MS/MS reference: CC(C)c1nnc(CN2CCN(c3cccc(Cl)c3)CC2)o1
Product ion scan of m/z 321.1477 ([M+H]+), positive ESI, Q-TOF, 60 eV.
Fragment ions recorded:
- Dominant [above 30% of base peak]: 138.0110 [C7H5ClN+]	110.9998 [C6H4Cl+]
- Intermediate [5-30%]: 166.0426 [C9H9ClN+]	70.0655 [C4H8N+]	194.0608	130.0654 [C9H8N+]	179.0376 [C9H8ClN2+]	131.0727 [C9H9N+]
CCS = 176.9
